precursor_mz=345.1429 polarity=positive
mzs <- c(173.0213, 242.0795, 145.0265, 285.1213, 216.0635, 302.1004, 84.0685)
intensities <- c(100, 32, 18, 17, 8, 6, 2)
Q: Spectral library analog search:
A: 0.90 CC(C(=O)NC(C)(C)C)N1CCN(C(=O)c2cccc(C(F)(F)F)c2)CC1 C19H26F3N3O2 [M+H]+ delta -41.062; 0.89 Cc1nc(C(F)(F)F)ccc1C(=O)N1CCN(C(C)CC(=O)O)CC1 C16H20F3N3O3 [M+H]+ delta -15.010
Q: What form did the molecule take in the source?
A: [M+H]+
Q: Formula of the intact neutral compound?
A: C16H19F3N2O3
Q: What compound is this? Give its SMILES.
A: COC(=O)C(C)N1CCN(C(=O)c2cccc(C(F)(F)F)c2)CC1
Q: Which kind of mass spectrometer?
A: Bruker timsTOF Pro 2
Q: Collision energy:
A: 40 eV
Q: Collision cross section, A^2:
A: 180.6
